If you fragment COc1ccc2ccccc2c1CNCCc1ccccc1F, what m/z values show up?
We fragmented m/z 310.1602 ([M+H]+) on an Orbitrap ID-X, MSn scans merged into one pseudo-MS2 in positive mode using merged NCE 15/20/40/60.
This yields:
63.023 <6%>; 65.039 <6%>; 89.038 <9%>; 91.054 <4%>; 102.046 <3%>; 115.054 <72%>; 128.062 <12%>; 141.070 <81%>; 143.086 <5%>; 171.081 <100%>
